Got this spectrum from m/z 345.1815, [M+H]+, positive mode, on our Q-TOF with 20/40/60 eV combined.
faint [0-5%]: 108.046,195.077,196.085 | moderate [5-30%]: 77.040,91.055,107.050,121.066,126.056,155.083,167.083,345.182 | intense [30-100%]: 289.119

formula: C19H24N2O4
smiles: CCC(C)c1ccccc1OCC(=O)N1CC(c2cc(CO)on2)C1
